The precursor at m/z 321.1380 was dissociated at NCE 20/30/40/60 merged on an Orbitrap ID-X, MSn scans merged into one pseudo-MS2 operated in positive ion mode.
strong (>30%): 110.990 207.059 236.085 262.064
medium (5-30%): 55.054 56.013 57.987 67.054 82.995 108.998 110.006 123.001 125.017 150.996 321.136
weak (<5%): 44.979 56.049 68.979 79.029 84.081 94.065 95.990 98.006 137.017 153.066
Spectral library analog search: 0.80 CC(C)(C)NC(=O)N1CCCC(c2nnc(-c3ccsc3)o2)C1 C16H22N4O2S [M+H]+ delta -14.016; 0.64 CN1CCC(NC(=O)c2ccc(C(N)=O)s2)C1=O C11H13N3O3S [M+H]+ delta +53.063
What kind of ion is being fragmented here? [M+H]+
Formula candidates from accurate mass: C15H20N4O2S (+0.1 ppm), C9H19F3N4O5 (-0.1 ppm), C13H14F2N8 (-0.7 ppm), C10H23F2N2O5P (-1.7 ppm), C13H22FN2O4P (+1.9 ppm); 23 CHNOPSFCl formulas within 5 ppm
What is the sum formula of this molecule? C15H20N4O2S
Which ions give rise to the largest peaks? 262.064 C12H12N3O2S+, 236.085 C11H14N3OS+, 207.059 C10H11N2OS+
Propose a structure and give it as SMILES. C1(c2nnc(-c3cccs3)o2)CCCN(C(=O)NC(C)C)C1
